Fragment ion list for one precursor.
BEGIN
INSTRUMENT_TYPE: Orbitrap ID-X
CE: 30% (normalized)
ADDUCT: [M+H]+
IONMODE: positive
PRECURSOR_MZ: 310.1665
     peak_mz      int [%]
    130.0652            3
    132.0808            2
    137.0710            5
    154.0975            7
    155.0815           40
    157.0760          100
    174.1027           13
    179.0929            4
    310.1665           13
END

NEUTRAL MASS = 309.1590
FORMULA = C17H19N5O
SMILES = C(=NNC(=O)c1cc(C(C)C)[nH]n1)c1c(C)[nH]c2ccccc12
